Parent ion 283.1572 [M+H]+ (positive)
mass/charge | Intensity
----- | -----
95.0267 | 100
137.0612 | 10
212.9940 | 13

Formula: C13H19FN4O2
Smiles: CC(C)(C)n1cc(C(=O)N2CC(F)CC2C(N)=O)cn1
Instrument: Bruker timsTOF Pro 2
Collision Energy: stepped 40/60 eV
Ccs: 235.9
